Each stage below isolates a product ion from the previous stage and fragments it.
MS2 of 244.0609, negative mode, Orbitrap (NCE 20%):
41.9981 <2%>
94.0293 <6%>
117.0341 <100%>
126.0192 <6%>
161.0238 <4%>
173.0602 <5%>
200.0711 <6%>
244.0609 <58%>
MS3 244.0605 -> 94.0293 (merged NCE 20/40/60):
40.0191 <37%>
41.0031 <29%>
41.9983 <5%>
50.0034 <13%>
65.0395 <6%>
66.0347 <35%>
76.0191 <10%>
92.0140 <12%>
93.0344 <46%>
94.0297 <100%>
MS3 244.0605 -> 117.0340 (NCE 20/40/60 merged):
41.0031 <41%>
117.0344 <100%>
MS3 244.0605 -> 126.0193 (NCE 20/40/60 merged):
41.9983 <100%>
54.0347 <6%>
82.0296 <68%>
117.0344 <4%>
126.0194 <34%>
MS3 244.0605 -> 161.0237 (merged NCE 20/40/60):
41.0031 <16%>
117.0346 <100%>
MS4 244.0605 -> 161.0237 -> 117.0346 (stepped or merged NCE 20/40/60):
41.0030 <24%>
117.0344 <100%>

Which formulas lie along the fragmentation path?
C13H10NO4- -(C8H6O3)-> C5H4NO-
C13H10NO4- -(C5H5NO3)-> C8H5O-
C13H10NO4- -(C8H6O)-> C5H4NO3-
{"adduct": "[M-H]-", "formula": "C13H11NO4", "smiles": "O=C(NC1(C(=O)O)CC1)c1cc2ccccc2o1"}
